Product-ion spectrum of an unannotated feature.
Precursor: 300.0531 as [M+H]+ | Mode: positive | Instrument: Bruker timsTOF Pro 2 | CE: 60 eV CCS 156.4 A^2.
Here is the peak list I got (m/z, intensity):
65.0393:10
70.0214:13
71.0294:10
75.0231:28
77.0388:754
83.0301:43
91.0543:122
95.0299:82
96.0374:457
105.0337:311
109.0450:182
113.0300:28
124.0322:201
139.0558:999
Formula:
C13H14FNO2S2
Which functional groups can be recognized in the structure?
methoxy, benzene ring, thiazole, aryl fluoride
Canonical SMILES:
COc1ccc(CS(=O)Cc2csc(C)n2)cc1F
